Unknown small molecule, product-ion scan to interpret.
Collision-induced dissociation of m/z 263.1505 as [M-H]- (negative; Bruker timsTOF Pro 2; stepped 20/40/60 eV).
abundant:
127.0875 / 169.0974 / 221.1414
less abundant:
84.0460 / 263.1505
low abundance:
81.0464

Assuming [M-H]-, subtracting the adduct gives 263.1505 + 1.0073 = 264.1578 Da for the neutral.
Of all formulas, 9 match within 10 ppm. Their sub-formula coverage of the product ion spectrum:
C8H21ClN8 0.0 ppm, 91%
C13H20N4O2 -3.2 ppm, 100%
C9H16N10 +6.9 ppm, 29%
C10H21FN4O3 -7.5 ppm, 100%
C11H25N2O3P -9.5 ppm, 100%
Candidate C13H20N4O2 preferred (-3.2 ppm, RDBE 6); candidates such as C10H21FN4O3 achieve the same coverage only with more heteroatom kinds.
Going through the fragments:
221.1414 C11H17N4O-, loss of ketene (C2H2O)
169.0974 C8H13N2O2-, loss of C5H6N2
127.0875 C6H11N2O-, loss of C7H8N2O
84.0460 C4H6NO-, loss of C9H13N3O
Possible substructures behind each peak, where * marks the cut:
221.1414 *N1CCC(C)(C(=O)NCc2c[nH]nc2C)C1
169.0974 *NC(=O)C1(C)CCN(C(C)=O)C1
127.0875 *NC(=O)C1(C)CCN(*)C1
In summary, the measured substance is CC(=O)N1CCC(C)(C(=O)NCc2c[nH]nc2C)C1, of composition C13H20N4O2.
